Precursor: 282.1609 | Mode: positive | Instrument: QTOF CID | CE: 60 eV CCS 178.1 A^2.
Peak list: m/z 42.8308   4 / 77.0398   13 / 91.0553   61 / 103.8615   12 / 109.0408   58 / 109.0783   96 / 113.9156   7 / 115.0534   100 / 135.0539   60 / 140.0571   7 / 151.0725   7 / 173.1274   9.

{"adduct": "[M+H-NH3]+", "formula": "C17H22N4O", "smiles": "CC(C)c1nn(C)cc1C(=O)NC1Cc2ccccc2C1N"}
